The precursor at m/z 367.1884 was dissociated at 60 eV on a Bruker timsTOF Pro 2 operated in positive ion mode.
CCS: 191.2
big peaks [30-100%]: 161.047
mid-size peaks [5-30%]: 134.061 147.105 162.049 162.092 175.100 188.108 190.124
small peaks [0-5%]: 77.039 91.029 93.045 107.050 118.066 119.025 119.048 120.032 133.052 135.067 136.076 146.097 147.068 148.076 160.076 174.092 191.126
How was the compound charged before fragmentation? [M+H]+
neutral_monoisotopic_mass: 366.1804
Molecular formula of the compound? C19H22N6O2
Substructures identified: methoxy; aniline nitrogen; urea; benzene ring; pyridine; piperidine
What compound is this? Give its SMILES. C(=O)(Nc1nc2ccccn2n1)NC1CCCN(c2cccc(OC)c2)C1
